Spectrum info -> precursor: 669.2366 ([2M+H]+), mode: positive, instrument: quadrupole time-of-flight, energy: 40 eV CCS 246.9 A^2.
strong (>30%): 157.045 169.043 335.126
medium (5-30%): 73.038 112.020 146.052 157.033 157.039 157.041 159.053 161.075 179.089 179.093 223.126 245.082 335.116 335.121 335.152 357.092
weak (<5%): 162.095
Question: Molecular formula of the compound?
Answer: C17H19FN2O2S
Question: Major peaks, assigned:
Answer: 169.043 C7H9N2OS+, 73.038 C2H5N2O+
Question: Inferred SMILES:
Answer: O=C(NCc1ccsc1)NCC1CCOC1c1ccc(F)cc1
